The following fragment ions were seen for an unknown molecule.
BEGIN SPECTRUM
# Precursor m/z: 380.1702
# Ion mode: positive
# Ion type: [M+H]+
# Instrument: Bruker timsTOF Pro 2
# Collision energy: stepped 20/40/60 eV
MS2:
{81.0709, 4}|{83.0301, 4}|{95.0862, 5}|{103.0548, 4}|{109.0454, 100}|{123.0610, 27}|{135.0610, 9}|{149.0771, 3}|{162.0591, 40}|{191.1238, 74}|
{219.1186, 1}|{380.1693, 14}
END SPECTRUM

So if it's [M+H]+, the molecule itself is 380.1702 - 1.0073 = 379.1629 Da.
Elemental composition C20H26FNO3S (+3.1 ppm, RDBE 8), picked from 75 formulas within 10 ppm.
Fragment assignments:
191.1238 C13H16F+, loss of C7H11NO3S
162.0591 C6H12NO2S+, loss of C14H15FO
135.0610 C9H8F+, loss of C11H19NO3S
123.0610 C8H8F+, loss of C12H19NO3S
109.0454 C7H6F+, loss of C13H21NO3S; fluorobenzyl
103.0548 C8H7+, loss of C12H20FNO3S
95.0862 C7H11+, loss of C13H16FNO3S
81.0709 C6H9+, loss of C14H18FNO3S
Pretty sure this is O=C(N1CC2CCS(=O)(=O)C2C1)C1(Cc2cccc(F)c2)CCCCC1 - formula checks out as C20H26FNO3S.
